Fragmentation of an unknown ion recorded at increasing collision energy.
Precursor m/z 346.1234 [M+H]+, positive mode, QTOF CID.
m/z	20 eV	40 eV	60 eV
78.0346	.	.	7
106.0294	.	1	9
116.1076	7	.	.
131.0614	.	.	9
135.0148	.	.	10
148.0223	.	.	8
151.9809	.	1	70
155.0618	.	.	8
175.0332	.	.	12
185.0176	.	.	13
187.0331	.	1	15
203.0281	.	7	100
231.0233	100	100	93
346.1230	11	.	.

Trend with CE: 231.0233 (C11H7N2O2S+) dominant early, 203.0281 (C10H7N2OS+) dominant late.
fragments	231.0233 C11H7N2O2S+; 203.0281 C10H7N2OS+; 187.0331 C10H7N2S+; 185.0176 C10H5N2S+; 175.0332 C9H7N2S+; 151.9809 C6H2NO2S+; 135.0148 C7H5NS+
formula	C17H19N3O3S
smiles	c1csc(C(=O)N2CC(C)OC(C)C2)c1NC(=O)c1ccncc1
